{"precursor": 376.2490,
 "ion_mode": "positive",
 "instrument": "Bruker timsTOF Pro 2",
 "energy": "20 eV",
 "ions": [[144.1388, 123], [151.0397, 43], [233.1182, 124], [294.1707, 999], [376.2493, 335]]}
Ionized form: [M+H]+. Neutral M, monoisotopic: 375.2410. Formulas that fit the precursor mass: C22H33NO4 (+2.0 ppm), C19H37NO4S (-6.9 ppm), C18H29N7O2 (+9.2 ppm); 23 CHNOPSFCl formulas within 10 ppm. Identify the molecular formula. C22H33NO4. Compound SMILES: CCCC1(CO)CCN(C(=O)c2ccc(OC)cc2OC2CCCCC2)C1.
